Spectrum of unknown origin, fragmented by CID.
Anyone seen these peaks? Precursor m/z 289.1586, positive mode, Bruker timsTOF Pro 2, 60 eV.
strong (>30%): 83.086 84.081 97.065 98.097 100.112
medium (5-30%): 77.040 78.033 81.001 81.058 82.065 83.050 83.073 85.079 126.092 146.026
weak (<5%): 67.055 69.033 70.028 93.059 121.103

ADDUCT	[M+H]+
FORMULA	C13H24N2O3S
SMILES	CC1(C)CCN(C(=O)NCC2(CS(C)(=O)=O)CC2)C1
